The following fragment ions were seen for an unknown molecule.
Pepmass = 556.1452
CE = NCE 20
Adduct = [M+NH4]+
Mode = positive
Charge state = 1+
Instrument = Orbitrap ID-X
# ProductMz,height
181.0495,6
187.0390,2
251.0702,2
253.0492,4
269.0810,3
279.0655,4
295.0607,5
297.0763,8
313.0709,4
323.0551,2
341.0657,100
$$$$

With [M+NH4]+ as the ion type, we get M = 556.1452 - 18.0338 = 538.1114.
Filtering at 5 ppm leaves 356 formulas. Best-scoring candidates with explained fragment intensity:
C22H19N8O7P -0.1 ppm, 100%
C23H18F4N4O7 +0.4 ppm, 100%
C27H22O12 +0.5 ppm, 100%
Tied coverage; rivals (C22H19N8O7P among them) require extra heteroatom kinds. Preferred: C27H22O12, +0.5 ppm, RDBE 17.
Going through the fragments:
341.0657 C18H13O7+, loss of C9H13NO5
313.0709 C17H13O6+, loss of C10H13NO6
297.0763 C17H13O5+, loss of C10H13NO7
295.0607 C17H11O5+, loss of C10H15NO7
279.0655 C17H11O4+, loss of C10H15NO8
253.0492 C15H9O4+, loss of C12H17NO8
181.0495 C9H9O4+, loss of C18H17NO8
Suggested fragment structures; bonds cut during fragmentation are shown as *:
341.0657 *C(=O)C1c2c(C=CC(=O)O)ccc(O)c2OC1c1ccc(O)c(O)c1
313.0709 *C1c2c(C=CC(=O)O)ccc(O)c2OC1c1ccc(O)c(O)c1
181.0495 *C(Cc1ccc(O)c(O)c1)C(=O)O
Verdict: O=C(O)C=Cc1ccc(O)c2c1C(C(=O)OC(Cc1ccc(O)c(O)c1)C(=O)O)C(c1ccc(O)c(O)c1)O2 (formula C27H22O12).
